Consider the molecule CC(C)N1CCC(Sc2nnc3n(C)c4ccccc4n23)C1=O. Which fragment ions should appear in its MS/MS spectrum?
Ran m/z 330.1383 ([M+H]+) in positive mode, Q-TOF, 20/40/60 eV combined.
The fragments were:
high: m/z 173.083 [C9H9N4+] / 330.139 [C16H20N5OS+]
mid: m/z 112.076 [C6H10NO+] / 116.017 [C4H6NOS+] / 119.061 / 129.045 / 145.076 / 146.072 / 158.064 [C7H12NOS+] / 204.047 / 205.054 [C9H9N4S+]
low: m/z 84.045 [C4H6NO+]
CCS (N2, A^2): 176.1
